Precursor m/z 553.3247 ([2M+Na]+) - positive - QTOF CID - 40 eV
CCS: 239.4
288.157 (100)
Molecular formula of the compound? C15H23NO3. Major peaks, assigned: 288.157 C15H23NNaO3+.
